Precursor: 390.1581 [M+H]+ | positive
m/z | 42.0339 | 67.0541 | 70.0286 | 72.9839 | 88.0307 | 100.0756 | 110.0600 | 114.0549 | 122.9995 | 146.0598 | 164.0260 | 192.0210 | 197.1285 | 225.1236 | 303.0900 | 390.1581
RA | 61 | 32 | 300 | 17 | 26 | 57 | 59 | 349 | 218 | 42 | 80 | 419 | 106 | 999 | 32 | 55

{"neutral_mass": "389.1506", "formula": "C20H24ClN3O3", "rdbe": "10", "smiles": "c1ccc2c(c1)c(Cl)c(C(=O)N1CCCC(C(=O)N3CCOCC3)C1)n2C", "instrument": "Orbitrap ID-X, MSn scans merged into one pseudo-MS2", "collision_energy": "merged NCE 20/30/40/60"}
